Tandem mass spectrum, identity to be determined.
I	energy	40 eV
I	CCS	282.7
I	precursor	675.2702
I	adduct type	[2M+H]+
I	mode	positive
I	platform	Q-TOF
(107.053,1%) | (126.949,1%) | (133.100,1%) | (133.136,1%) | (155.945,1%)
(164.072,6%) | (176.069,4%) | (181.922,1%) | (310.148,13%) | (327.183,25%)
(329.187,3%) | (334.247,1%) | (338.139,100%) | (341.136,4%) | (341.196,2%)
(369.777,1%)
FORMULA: C20H19NO4
SMILES: O=C1CCc2cc(OC(=O)COc3ccc4c(c3)CCC4)ccc2N1
